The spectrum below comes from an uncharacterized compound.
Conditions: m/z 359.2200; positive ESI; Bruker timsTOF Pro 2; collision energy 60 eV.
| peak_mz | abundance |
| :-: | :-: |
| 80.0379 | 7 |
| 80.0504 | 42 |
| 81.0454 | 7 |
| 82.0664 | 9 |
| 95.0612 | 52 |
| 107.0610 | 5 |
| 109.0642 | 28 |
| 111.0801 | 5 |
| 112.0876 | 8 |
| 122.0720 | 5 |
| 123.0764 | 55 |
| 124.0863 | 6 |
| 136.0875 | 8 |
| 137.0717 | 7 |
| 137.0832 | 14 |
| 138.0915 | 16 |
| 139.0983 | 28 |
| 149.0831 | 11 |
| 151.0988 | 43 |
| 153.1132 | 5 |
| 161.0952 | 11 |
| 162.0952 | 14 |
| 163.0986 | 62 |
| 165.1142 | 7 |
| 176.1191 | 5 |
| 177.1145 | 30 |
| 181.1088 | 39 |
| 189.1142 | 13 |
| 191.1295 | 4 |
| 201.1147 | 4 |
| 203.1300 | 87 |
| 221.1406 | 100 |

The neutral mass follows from [M+H]+ as 359.2200 - 1.0073 = 358.2127 Da.
Against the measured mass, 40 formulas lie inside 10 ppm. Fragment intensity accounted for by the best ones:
C18H26N6O2 +2.8 ppm, 97%
C15H30N6O2S -6.6 ppm, 85%
C13H24F2N10 -7.3 ppm, 88%
C16H25F3N6 +9.6 ppm, 88%
m/z 137.0717 unexplained by C13H24F2N10; explained by C18H26N6O2 as C7H9N2O+.
Top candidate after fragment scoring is C18H26N6O2 at +2.8 ppm with RDBE 9.
Major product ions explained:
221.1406 C11H17N4O+, loss of C7H10N2O
203.1300 C11H15N4+, loss of C7H12N2O2
181.1088 C8H13N4O+, loss of C10H14N2O
177.1145 C9H13N4+, loss of C9H14N2O2
163.0986 C8H11N4+, loss of C10H16N2O2
151.0988 C7H11N4+, loss of C11H16N2O2
139.0983 C6H11N4+, loss of C12H16N2O2
95.0612 C5H7N2+, loss of C13H20N4O2
80.0504 C5H6N+, loss of C13H21N5O2
Fragments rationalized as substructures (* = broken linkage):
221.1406 *CC1CC(O)CN1c1cc(N(C)C)ncn1
203.1300 *CC1CC(*)CN1c1cc(N(C)C)ncn1
181.1088 *C(O)CN(*)c1cc(N(C)C)ncn1
151.0988 *CN(*)c1cc(N(C)C)ncn1
Structure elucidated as CN(C)c1cc(N2CC(O)CC2CNC(=O)CCn2cccc2)ncn1; its formula is C18H26N6O2.
